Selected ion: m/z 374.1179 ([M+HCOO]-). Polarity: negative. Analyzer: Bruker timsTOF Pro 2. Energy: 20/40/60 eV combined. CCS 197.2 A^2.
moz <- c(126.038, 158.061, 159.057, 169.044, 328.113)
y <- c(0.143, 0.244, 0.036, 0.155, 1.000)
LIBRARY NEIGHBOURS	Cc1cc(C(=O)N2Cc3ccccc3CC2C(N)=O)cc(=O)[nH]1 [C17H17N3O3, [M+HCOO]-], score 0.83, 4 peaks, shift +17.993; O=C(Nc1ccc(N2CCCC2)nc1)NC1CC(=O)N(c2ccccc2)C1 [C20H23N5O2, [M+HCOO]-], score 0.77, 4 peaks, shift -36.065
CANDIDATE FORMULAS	C17H19N3O2S (-0.3 ppm), C22H16FNO (-5.8 ppm), C17H16FN3O3 (+6.5 ppm), C9H17F6N3O3 (+6.9 ppm), C14H20ClF4NO (+8.3 ppm); 54 CHNOPSFCl formulas within 10 ppm
FORMULA	C17H19N3O2S
PRECURSOR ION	C18H20N3O4S-
FRAGMENTS	328.113 C17H18N3O2S-, 169.044 C7H9N2OS-, 159.057 C9H7N2O-, 158.061 C10H8NO-, 126.038 C6H8NS-
NAME	3-[(5-methylthiophen-2-yl)methyl]-1-(5-oxo-1-phenylpyrrolidin-3-yl)urea
SMILES	Cc1ccc(CNC(=O)NC2CC(=O)N(c3ccccc3)C2)s1
